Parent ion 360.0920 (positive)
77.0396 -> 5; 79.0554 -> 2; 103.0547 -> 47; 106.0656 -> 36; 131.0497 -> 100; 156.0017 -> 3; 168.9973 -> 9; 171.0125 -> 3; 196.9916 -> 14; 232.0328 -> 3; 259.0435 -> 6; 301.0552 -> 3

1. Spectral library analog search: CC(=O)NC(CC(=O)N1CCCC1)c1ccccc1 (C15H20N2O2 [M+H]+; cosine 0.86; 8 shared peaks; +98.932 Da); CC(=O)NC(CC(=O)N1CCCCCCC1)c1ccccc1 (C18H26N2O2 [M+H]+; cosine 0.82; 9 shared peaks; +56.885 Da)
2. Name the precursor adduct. [M+H]+
3. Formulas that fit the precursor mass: C9H17ClF2N7O2P (+2.6 ppm), C18H15ClFN3O2 (+2.9 ppm), C18H18ClN3OS (-3.3 ppm), C8H19ClFN9S2 (-8.4 ppm); 108 CHNOPSFCl formulas within 10 ppm
4. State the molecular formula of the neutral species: C18H15ClFN3O2
5. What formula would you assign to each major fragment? 131.0497 C9H7O+; 106.0656 C7H8N+; 103.0547 C8H7+
6. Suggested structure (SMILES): CC(=O)NC(Cc1nc(-c2ccc(F)cc2Cl)no1)c1ccccc1
7. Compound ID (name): N-{2-[3-(2-chloro-4-fluorophenyl)-1,2,4-oxadiazol-5-yl]-1-phenylethyl}acetamide
8. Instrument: Bruker timsTOF Pro 2
9. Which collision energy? 40 eV
10. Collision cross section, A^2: 182.4
